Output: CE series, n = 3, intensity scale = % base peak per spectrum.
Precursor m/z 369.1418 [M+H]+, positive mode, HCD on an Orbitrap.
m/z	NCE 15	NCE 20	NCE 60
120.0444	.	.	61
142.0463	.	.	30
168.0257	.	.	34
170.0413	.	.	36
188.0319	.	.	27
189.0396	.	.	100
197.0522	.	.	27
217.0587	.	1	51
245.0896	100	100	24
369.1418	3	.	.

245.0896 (C11H12F3N2O+) dominates at low energy and 189.0396 (C8H6F3NO+) at high energy.
Question: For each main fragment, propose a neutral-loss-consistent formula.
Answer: 245.0896 C11H12F3N2O+, 217.0587 C9H8F3N2O+, 197.0522 C9H7F2N2O+, 189.0396 C8H6F3NO+, 188.0319 C8H5F3NO+, 170.0413 C8H6F2NO+, 168.0257 C8H4F2NO+, 120.0444 C7H6NO+
Question: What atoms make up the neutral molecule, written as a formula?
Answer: C18H19F3N2O3
Question: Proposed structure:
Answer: COc1ccc(OCCCn2nc(C3CC3)cc(C(F)(F)F)c2=O)cc1
